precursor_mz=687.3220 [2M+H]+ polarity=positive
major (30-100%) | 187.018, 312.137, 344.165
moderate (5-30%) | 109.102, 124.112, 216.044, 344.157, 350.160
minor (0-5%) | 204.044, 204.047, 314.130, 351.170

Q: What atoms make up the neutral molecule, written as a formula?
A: C15H25N3O4S
Q: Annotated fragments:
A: 312.137 C14H22N3O3S+; 204.044 C6H10N3O3S+; 124.112 C8H14N+; 109.102 C8H13+
Q: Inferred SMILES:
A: COC1CCC(C)(CNS(=O)(=O)c2cnn3c2OCCC3)CC1
Q: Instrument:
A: Bruker timsTOF Pro 2
Q: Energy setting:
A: 20/40/60 eV combined
Q: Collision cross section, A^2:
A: 254.7
